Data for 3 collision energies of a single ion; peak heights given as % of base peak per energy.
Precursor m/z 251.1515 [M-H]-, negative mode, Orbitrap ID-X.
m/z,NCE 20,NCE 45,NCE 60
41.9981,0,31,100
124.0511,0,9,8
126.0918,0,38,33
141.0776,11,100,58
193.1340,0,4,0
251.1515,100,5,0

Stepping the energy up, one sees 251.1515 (C12H19N4O2-) lose its lead to 41.9981 (CNO-).
Fragments: 141.0776 C5H9N4O-; 126.0918 C7H12NO-; 41.9981 CNO-
Formula: C12H20N4O2
Smiles: O=C(NCCCc1n[nH]c(=O)[nH]1)C1CCCCC1
